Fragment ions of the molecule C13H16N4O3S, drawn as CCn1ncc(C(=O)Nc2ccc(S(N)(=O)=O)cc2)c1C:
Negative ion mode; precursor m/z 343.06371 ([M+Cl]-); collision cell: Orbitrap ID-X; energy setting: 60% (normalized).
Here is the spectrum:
mass;Relative intensity;assignment
77.96490;457;NO2S-
78.97270;399;HNO2S-
171.02254;999;
197.00098;188;
